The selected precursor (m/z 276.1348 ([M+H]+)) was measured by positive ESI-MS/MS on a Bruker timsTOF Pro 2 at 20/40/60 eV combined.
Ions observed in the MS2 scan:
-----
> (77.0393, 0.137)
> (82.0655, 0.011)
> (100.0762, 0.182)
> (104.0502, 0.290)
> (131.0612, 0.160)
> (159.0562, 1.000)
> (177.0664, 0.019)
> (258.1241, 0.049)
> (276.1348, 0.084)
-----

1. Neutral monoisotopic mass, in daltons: 275.1270
2. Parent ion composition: C14H18N3O3+
3. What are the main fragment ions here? 258.1241 C14H16N3O2+, 159.0562 C9H7N2O+, 131.0612 C8H7N2+, 100.0762 C5H10NO+, 77.0393 C6H5+
4. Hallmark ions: 77.0393 = phenyl
5. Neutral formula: C14H17N3O3
6. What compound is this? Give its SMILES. Cc1cc(C(=O)N2CC(O)CC2CO)c2n[nH]cc2c1
